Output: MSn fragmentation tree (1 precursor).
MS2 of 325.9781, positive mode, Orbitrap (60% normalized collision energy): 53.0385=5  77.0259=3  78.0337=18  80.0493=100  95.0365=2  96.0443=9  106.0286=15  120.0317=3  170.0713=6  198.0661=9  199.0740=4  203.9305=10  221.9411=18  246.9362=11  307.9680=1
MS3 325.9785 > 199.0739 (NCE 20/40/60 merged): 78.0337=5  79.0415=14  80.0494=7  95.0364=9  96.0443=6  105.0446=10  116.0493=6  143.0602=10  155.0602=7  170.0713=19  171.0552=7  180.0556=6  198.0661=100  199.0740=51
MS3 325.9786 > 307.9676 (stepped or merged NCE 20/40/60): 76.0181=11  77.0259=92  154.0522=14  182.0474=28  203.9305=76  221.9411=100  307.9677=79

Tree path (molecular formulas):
C11H9IN3O+ -(I)-> C11H9N3O+
C11H9IN3O+ -(H2O)-> C11H7IN3+
ADDUCT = [M+H]+
FORMULA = C11H8IN3O
SMILES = O=C(Nc1ccc(I)cn1)c1cccnc1
